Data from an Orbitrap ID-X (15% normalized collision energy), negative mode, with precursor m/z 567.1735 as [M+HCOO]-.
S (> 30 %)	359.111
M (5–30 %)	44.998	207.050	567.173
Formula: C25H30O12
Precursor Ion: C26H31O14-
Smiles: COC(=O)c1c(C)cc(OC(=O)c2c(C)cc(OC)cc2OC)cc1OC1OC(CO)C(O)C(O)C1O
